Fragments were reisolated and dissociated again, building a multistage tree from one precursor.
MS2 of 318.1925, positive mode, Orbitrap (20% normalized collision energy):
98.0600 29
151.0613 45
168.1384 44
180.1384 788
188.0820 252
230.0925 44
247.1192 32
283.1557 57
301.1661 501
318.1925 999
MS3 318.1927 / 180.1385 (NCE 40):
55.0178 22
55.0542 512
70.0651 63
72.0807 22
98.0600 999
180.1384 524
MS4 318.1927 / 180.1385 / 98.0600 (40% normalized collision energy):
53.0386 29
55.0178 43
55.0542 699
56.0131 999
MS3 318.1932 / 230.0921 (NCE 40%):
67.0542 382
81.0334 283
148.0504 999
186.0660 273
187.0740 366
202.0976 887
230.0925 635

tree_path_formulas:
C16H24N5O2+, minus C5H6N4O gives C11H18NO+, minus C6H10 gives C5H8NO+
C16H24N5O2+, minus C4H12N2 gives C12H12N3O2+
Which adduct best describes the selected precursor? [M+H]+
From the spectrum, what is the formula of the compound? C16H23N5O2
Structural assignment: NC(=O)c1nccnc1N1CCC(CC(=O)N2CCCC2)CC1
